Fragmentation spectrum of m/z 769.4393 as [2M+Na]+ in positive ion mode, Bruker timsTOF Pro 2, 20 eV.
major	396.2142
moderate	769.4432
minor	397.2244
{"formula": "C22H31NO4"}
